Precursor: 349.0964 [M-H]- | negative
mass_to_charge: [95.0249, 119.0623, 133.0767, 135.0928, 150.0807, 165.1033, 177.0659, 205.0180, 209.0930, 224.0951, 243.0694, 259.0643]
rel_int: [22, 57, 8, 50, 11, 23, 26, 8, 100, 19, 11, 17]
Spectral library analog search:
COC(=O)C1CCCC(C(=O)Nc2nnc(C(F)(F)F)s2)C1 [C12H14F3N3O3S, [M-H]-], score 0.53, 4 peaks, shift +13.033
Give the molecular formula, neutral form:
C17H19ClN2O4
Compound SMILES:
COc1cc(Cl)ccc1Cn1cc(C2OCCCC2C(=O)O)cn1
Which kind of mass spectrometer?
Bruker timsTOF Pro 2
Energy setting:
40 eV
CCS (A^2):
181.8
